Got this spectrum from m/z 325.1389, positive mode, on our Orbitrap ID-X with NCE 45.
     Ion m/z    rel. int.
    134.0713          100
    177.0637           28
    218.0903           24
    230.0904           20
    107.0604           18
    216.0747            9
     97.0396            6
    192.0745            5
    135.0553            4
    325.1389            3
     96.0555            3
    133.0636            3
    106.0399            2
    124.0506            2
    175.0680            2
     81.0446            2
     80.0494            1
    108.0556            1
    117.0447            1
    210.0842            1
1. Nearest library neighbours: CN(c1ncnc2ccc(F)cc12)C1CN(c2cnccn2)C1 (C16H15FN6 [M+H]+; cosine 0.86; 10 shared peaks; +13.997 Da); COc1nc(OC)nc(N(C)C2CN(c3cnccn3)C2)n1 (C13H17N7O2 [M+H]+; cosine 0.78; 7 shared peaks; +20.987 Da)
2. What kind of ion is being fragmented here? [M+H]+
3. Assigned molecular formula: C14H15F3N6
4. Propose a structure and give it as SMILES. Cc1nc(N(C)C2CN(c3cnccn3)C2)cc(C(F)(F)F)n1
5. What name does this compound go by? N,2-dimethyl-N-[1-(pyrazin-2-yl)azetidin-3-yl]-6-(trifluoromethyl)pyrimidin-4-amine
